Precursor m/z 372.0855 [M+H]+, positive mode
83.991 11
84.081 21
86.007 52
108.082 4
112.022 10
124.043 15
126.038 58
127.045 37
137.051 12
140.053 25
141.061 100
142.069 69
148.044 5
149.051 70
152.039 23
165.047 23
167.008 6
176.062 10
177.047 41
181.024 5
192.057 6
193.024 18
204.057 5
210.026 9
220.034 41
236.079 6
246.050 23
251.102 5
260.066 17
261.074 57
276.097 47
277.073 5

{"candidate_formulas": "C10H13F4N7O2S (-1.4 ppm), C15H18FN3O3S2 (+2.3 ppm), C12H23Cl2F3NO2P (-3.6 ppm); 132 CHNOPSFCl formulas within 10 ppm", "formula": "C15H18FN3O3S2", "fragments": "142.069 C7H12NS+, 141.061 C7H11NS+, 126.038 C6H8NS+", "smiles": "s1c(C(=O)Nc2ccc(F)cc2NS(C)(=O)=O)cnc1C(C)(C)C", "name": "2-tert-butyl-N-(4-fluoro-2-methanesulfonamidophenyl)-1,3-thiazole-5-carboxamide", "instrument": "Bruker timsTOF Pro 2", "collision_energy": "60 eV", "ccs": "187.6"}
